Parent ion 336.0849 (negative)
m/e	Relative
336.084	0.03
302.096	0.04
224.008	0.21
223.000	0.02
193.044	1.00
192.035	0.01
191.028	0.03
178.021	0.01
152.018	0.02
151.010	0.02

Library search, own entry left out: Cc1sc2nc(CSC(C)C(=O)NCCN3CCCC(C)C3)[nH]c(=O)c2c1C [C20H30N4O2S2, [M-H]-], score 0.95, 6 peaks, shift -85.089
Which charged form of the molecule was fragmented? [M-H]-
Exact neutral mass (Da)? 337.0919
What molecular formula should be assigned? C15H19N3O2S2
Note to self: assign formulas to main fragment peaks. 224.008 C9H8N2OS2-; 193.044 C9H9N2OS-
2D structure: Cc1sc2nc(CSC(C)C(=O)NC3CC3)[nH]c(=O)c2c1C
Instrument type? Bruker timsTOF Pro 2
Which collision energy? stepped 20/40/60 eV
Collision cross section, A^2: 180.6
